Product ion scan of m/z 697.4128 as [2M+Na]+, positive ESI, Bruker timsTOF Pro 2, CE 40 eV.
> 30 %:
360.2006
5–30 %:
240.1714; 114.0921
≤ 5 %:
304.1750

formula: C16H27N5O3
smiles: CCc1nc(CN2CCN(C(=O)C3CC(OC)CN3C)CC2)no1
